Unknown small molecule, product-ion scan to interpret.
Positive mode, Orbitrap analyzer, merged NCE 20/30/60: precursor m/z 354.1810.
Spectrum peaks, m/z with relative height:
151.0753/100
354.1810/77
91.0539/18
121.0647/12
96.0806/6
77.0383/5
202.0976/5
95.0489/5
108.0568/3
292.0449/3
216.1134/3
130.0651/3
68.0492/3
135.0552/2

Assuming [M+H]+, subtracting the adduct gives 354.1810 - 1.0073 = 353.1737 Da for the neutral.
A 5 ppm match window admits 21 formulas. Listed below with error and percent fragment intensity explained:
C20H23N3O3 -0.6 ppm, 98%
C15H24ClN7O +1.8 ppm, 98%
C14H24N7O2P +2.3 ppm, 98%
C13H23N9OS -2.6 ppm, 98%
Equal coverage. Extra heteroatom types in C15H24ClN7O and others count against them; C20H23N3O3 stands (-0.6 ppm, RDBE 11).
Key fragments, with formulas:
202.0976 C11H12N3O+, loss of C9H12O2
151.0753 C9H11O2+, loss of C11H13N3O
121.0647 C8H9O+, loss of C12H15N3O2
91.0539 C7H7+, loss of C13H17N3O3; benzyl/tropylium
77.0383 C6H5+, loss of C14H19N3O3; phenyl
The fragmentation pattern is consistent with COc1cc(CN2CCN(c3nc4ccccc4o3)CC2)cc(OC)c1, formula C20H23N3O3.
